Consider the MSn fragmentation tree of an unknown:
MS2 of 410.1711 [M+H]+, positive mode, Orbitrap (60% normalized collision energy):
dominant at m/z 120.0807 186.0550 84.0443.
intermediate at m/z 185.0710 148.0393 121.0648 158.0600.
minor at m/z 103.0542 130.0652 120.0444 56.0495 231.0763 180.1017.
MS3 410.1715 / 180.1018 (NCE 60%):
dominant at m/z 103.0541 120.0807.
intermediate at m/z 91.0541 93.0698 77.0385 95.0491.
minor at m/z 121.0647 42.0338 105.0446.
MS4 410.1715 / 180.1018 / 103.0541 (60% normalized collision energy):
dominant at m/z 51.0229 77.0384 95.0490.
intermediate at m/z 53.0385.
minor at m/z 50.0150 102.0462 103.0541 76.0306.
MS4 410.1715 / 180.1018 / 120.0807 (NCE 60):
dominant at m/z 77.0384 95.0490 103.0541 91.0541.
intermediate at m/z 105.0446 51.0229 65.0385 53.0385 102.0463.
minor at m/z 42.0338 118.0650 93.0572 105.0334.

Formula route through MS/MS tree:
C22H24N3O5+, minus C12H10N2O3 gives C10H14NO2+, minus C2H7NO2 gives C8H7+
C22H24N3O5+, minus C12H10N2O3 gives C10H14NO2+, minus C2H4O2 gives C8H10N+
From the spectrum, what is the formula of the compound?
C22H23N3O5
Structure, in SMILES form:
COC(=O)C(Cc1ccccc1)NC(=O)CCC1NC(=O)c2ccccc2NC1=O
